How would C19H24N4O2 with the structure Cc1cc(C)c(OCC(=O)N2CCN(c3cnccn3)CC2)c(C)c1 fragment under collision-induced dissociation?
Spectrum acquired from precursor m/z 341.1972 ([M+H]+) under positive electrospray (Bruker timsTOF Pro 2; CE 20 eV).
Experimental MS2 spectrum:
over 30%: 177.092 [C11H13O2+]; 341.198 [C19H25N4O2+]. 5 to 30%: 120.056 [C6H6N3+]; 121.064 [C8H9O+]; 149.097 [C10H13O+]; 163.098 [C8H11N4+]; 165.114 [C8H13N4+]; 177.113 [C9H13N4+]; 178.099; 206.116 [C12H16NO2+]; 207.124 [C10H15N4O+].
CCS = 186.3
